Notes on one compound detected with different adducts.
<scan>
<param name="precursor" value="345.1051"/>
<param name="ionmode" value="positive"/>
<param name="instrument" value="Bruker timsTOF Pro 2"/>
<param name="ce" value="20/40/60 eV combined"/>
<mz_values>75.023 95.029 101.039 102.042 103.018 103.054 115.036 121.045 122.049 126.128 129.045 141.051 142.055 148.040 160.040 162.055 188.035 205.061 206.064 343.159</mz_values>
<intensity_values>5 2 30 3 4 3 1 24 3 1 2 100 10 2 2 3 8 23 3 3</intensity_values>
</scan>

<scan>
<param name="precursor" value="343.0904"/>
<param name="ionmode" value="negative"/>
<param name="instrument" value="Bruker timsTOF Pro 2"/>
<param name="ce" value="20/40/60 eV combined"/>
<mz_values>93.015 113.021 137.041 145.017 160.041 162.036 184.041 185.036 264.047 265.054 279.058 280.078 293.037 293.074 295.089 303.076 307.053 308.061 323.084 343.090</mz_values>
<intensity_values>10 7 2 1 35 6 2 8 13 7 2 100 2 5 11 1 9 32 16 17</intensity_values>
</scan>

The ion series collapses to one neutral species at 344.0978 from 345.1051 as [M+H]+, 344.0977 from 343.0904 as [M-H]-.
FORMULA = C18H14F2N2O3
FRAGMENTS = from the [M-H]- precursor, 323.084 C18H12FN2O3-; 308.061 C17H9FN2O3-; 280.078 C17H11FNO2-; 264.047 C16H7FNO2-; 160.041 C9H6NO2-
SMILES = O=C1c2ccc(C(=O)NC(C)c3ccc(F)cc3F)cc2C(=O)N1C
